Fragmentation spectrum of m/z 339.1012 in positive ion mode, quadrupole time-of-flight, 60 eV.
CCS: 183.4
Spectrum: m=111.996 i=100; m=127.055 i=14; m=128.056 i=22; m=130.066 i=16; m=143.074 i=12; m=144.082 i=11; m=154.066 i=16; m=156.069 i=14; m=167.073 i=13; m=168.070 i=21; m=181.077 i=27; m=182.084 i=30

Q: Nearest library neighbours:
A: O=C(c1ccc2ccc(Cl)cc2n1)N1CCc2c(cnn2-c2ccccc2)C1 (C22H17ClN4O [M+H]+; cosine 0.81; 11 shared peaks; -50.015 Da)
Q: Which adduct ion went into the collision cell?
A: [M+H]+
Q: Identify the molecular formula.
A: C18H15ClN4O
Q: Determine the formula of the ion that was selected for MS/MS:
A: C18H16ClN4O+
Q: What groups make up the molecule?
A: amide; benzene ring; pyridine; pyrazole; aryl chloride
Q: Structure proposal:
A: c1(-n2ncc3c2CCN(C(=O)c2ccc(Cl)cn2)C3)ccccc1
